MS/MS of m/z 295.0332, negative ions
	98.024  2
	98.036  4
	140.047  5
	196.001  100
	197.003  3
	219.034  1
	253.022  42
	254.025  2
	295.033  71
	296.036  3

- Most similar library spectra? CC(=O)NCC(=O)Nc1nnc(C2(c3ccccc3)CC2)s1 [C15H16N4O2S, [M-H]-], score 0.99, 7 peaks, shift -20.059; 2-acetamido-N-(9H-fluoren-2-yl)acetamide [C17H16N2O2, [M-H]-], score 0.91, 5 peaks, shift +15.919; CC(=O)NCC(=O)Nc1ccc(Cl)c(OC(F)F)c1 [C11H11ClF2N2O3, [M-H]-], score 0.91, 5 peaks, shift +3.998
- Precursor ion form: [M-H]-
- What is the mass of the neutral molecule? 296.0402
- Write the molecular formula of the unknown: C11H12N4O2S2
- Neutral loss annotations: C2H2O (ketene) to 253.022
- Which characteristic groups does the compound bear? amide; thiophene
- Enter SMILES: CC(=O)NCC(=O)Nc1nc(-c2sccc2C)ns1
- Instrument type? Bruker timsTOF Pro 2
- Which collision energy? 20 eV
- Collision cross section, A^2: 170.1
